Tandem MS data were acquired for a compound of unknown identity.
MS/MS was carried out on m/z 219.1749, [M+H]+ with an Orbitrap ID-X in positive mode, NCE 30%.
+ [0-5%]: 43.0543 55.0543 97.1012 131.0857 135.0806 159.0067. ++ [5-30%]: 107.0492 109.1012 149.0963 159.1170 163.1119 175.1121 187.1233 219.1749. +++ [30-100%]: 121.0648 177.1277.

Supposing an [M+H]+ ion, M works out to 219.1749 - 1.0073 = 218.1676 Da.
Tolerance 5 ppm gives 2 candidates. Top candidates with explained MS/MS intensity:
C15H22O +2.6 ppm, 95%
C12H23FO2 -2.7 ppm, 3%
Formula C15H22O matches the most product ion signal (+2.6 ppm, 5 rings plus double bonds).
Subformula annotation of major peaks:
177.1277 C12H17O+, loss of C3H6
163.1119 C11H15O+, loss of C4H8
159.1170 C12H15+, loss of C3H8O
149.0963 C10H13O+, loss of C5H10
121.0648 C8H9O+, loss of C7H14
109.1012 C8H13+, loss of C7H10O
107.0492 C7H7O+, loss of C8H16
Suggested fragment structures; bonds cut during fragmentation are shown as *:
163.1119 *CC1=CC(=O)C2C(C1(*)C)C2(C)C
Biosynthetic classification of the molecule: Terpenoids / Sesquiterpenoids / Aristolane sesquiterpenoids
Which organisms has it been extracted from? Laurencia similis, Cyperus rotundus, Axinyssa isabela, Porella cordaeana and 5 more
Identified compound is Aristolone; C15H22O; CC1CCCC2=CC(=O)C3C(C3(C)C)C21C
